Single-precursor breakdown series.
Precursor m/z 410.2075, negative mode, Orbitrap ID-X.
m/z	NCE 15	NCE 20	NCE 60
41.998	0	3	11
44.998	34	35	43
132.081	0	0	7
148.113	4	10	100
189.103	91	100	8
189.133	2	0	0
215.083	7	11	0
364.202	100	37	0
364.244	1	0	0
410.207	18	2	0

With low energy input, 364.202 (C22H26N3O2-) is the prominent product ion; with high energy input, 148.113 (C10H14N-) is.
{"adduct": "[M+HCOO]-", "fragments": "364.202 C22H26N3O2-, 215.083 C12H11N2O2-, 189.103 C11H13N2O-, 148.113 C10H14N-, 41.998 CNO-", "formula": "C22H27N3O2", "smiles": "CC(C)(C)c1ccc(NC(=O)NCC2CC(=O)N(c3ccccc3)C2)cc1"}
